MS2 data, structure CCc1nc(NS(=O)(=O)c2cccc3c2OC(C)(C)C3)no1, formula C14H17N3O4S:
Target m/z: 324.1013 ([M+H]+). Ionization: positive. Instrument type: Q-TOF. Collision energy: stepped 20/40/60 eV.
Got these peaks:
# +++ (>30%)
211.0431
# ++ (5-30%)
91.0551; 119.0864; 147.0811; 193.0327; 131.0499; 146.0733; 117.0707; 132.0573; 163.0762
# + (<5%)
107.0500
Collision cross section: 168.9
